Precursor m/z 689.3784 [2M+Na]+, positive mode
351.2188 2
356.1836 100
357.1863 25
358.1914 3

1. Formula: C19H27NO4
2. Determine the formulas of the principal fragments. 356.1836 C19H27NNaO4+
3. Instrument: Bruker timsTOF Pro 2
4. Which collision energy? 20/40/60 eV combined
5. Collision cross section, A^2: 254.5
